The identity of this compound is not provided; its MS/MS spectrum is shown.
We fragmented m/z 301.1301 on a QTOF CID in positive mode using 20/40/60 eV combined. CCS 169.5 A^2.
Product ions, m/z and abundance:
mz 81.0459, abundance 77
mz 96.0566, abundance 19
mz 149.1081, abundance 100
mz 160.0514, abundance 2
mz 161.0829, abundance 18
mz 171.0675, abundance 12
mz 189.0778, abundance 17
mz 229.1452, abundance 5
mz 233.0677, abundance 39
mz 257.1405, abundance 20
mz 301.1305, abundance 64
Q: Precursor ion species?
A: [M+H]+
Q: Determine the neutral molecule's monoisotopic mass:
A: 300.1222
Q: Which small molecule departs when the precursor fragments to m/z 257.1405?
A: CO2
Q: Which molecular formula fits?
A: C15H16N4O3
Q: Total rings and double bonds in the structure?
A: 10
Q: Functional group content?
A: furan; pyrazole
Q: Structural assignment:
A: O=c1oc(-c2ccco2)nn1Cc1ccn(C2CCCC2)n1
